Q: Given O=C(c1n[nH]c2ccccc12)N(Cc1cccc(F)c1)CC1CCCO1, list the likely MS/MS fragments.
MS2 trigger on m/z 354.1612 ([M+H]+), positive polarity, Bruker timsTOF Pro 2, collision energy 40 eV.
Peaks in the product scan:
ions <- data.frame(mz = c(109.0452, 145.0403, 253.0776, 227.0983, 131.0608, 83.0293, 210.1290),
  intensity = c(100, 53, 18, 6, 5, 4, 3))
